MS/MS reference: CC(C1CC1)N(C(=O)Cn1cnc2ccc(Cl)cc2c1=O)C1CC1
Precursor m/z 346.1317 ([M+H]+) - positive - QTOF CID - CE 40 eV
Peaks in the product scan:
181.017 = 100 = C8H6ClN2O+
278.070 = 27 = C13H13ClN3O2+
182.001 = 17
165.022 = 14 = C8H6ClN2+
70.065 = 14 = C4H8N+
69.070 = 13 = C5H9+
CCS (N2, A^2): 184.7
